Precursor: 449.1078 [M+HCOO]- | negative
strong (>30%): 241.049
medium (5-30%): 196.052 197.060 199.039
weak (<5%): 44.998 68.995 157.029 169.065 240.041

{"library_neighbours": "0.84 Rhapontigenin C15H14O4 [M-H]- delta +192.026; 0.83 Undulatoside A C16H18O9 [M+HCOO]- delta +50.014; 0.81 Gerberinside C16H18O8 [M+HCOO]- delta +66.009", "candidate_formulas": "C16H28Cl2FO4P (+2.4 ppm), C20H20O9 (-2.8 ppm), C14H24ClF3N4S2 (+3.2 ppm), C15H24Cl2F2N2O4 (+3.7 ppm), C22H22F2OS2 (+3.9 ppm); 99 CHNOPSFCl formulas within 5 ppm", "formula": "C20H20O9", "fragments": "241.049 C14H9O4-, 197.060 C13H9O2-, 196.052 C13H8O2-", "class": "Phenylpropanoids and polyketides > 2-arylbenzofuran flavonoids", "np_class": "Shikimates and Phenylpropanoids; Isoflavonoids", "groups": "phenol; alcohol; glycoside; benzene ring; furan", "smiles": "OCC1OC(Oc2cc(O)cc(-c3cc4ccc(O)cc4o3)c2)C(O)C(O)C1O", "name": "MMGP", "instrument": "Orbitrap ID-X", "collision_energy": "NCE 60"}
